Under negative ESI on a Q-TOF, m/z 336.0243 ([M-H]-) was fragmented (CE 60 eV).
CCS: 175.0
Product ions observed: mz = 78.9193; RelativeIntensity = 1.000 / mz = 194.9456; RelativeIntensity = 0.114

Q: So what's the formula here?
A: C15H16BrNO3
Q: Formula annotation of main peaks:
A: 194.9456 C8H4BrO-; 78.9193 Br-
Q: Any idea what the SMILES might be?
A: CC1OCCC1(C)NC(=O)c1cc2cc(Br)ccc2o1
